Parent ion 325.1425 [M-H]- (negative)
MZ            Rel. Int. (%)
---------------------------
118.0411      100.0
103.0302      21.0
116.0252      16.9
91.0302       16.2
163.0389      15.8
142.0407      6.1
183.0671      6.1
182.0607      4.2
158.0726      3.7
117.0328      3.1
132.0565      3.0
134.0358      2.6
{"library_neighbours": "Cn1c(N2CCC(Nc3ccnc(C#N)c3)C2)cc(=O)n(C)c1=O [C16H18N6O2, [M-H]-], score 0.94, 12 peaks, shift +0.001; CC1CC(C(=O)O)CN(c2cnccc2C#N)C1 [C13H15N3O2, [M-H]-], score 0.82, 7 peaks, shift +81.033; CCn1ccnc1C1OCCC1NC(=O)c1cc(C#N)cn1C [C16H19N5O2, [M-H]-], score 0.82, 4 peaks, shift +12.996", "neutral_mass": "326.1491", "formula": "C16H18N6O2", "smiles": "Cn1c(N2CCC(Nc3ccc(C#N)nc3)C2)cc(=O)n(C)c1=O", "instrument": "Bruker timsTOF Pro 2", "collision_energy": "60 eV", "ccs": "182.3"}
